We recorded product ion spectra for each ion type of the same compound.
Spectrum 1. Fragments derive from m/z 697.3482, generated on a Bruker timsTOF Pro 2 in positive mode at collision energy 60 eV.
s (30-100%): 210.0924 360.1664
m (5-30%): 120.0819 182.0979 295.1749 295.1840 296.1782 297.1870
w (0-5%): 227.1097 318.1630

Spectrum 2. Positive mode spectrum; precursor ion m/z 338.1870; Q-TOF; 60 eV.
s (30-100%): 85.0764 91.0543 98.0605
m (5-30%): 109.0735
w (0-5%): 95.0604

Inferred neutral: 337.1795 from 697.3482 as [2M+Na]+; 337.1797 from 338.1870 as [M+H]+
Formula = C20H23N3O2
Fragments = from the [2M+Na]+ precursor, 318.1630 C20H20N3O+, 296.1782 C18H22N3O+, 210.0924 C14H12NO+, 182.0979 C13H12N+, 120.0819 C8H10N+
Smiles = C(c1ccccc1)N(C(=O)CN1CCNC(=O)CC1)c1ccccc1
